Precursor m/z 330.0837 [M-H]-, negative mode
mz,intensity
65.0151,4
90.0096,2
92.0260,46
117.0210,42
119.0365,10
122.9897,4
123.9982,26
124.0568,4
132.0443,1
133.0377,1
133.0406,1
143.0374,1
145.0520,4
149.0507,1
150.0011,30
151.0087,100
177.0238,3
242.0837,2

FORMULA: C15H14FN5OS
PRECURSOR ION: C15H13FN5OS-
SMILES: Cc1ccc(F)cc1NC(=O)C(C)Sc1ncnc2[nH]cnc12
INSTRUMENT: Bruker timsTOF Pro 2
COLLISION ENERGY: 60 eV
CCS: 172.7
